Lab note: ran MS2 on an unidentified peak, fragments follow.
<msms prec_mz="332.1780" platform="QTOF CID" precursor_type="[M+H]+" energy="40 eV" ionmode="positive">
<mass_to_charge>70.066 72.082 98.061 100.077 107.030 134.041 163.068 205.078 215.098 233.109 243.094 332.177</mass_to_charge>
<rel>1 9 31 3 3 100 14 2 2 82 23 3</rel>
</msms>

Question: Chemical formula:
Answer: C18H22FN3O2
Question: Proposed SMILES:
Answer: N#Cc1ccc(CN2CCCC(O)(C(=O)N3CCCC3)C2)cc1F
